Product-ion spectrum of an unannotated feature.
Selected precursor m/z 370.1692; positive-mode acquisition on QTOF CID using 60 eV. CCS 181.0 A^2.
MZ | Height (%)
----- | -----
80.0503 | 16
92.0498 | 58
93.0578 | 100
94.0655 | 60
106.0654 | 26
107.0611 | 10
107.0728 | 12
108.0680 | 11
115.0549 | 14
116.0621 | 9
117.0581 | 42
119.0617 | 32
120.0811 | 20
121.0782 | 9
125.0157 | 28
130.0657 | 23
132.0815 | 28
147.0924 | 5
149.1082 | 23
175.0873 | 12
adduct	[M+H]+
formula	C21H24ClN3O
smiles	N(CC1(c2ccc(Cl)cc2)CCC1)C(=O)N(Cc1cccnc1)C1CC1
